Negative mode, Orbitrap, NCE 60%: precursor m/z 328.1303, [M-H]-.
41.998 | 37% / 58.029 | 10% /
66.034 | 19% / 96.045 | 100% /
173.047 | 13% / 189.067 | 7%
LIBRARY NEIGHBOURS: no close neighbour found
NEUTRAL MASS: 329.1376
CANDIDATE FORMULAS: C17H19N3O4 (+0.1 ppm), C17H25ClFNS (-1.4 ppm), C14H20FN3O5 (-3.4 ppm); 25 CHNOPSFCl formulas within 5 ppm
FORMULA: C17H19N3O4
DIAGNOSTIC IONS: 41.998 = cyanate
GROUPS: lactam; methoxy; urea; benzene ring; furan
SMILES: COc1cccc(N2CC(NC(=O)NCc3ccco3)CC2=O)c1
